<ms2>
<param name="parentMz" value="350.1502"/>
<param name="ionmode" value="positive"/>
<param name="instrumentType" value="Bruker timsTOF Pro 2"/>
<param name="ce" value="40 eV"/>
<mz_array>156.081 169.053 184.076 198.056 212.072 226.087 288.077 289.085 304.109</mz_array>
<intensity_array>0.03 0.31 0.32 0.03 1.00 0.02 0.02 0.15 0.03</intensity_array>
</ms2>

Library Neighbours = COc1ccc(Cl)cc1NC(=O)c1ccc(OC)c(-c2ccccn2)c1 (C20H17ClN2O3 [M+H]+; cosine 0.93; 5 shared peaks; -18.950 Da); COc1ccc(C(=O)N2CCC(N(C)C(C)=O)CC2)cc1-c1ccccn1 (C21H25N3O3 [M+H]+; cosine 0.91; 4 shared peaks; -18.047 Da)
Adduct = [M+H]+
Neutral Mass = 349.1426
Candidate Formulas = C20H19N3O3 (+0.8 ppm), C14H21F2N3O5 (-5.7 ppm), C12H24ClN7OS (-6.4 ppm), C15H25F2N3S2 (-8.2 ppm); 65 CHNOPSFCl formulas within 10 ppm
Formula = C20H19N3O3
Fragments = 304.109 C18H14N3O2+, 212.072 C13H10NO2+, 198.056 C12H8NO2+, 184.076 C12H10NO+, 169.053 C11H7NO+
Smiles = CCOc1ncccc1NC(=O)c1ccc(OC)c(-c2ccccn2)c1
Name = N-(2-ethoxypyridin-3-yl)-4-methoxy-3-(pyridin-2-yl)benzamide
